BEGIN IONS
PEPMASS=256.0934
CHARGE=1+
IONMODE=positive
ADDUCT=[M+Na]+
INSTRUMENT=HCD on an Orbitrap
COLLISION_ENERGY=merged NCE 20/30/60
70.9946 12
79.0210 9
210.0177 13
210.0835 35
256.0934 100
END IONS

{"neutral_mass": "233.1052", "formula": "C13H15NO3", "name": "3-[(cyclobutylcarbonyl)amino]-4-methylbenzoic acid", "smiles": "Cc1ccc(C(=O)O)cc1NC(=O)C1CCC1"}
